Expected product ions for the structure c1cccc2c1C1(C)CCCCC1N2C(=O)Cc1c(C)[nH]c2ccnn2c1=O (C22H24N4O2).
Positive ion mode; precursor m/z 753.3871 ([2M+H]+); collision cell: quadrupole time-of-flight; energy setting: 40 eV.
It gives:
Ion m/z	int
162.066	7
162.070	4
188.144	100
189.152	4
190.061	27
191.059	4
377.198	74
CCS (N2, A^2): 278.3
